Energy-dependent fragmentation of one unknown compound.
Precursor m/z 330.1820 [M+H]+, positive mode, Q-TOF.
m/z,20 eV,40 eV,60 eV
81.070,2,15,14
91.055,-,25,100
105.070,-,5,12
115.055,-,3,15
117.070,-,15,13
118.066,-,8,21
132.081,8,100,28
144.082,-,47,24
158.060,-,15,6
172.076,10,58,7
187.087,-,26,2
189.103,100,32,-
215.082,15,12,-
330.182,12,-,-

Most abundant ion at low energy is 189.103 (C11H13N2O+); at high energy it is 91.055 (C7H7+).
1. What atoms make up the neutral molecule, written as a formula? C18H23N3O3
2. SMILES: Cc1ccc(-c2cc(CNC(=O)NC3CCC(O)CC3)on2)cc1
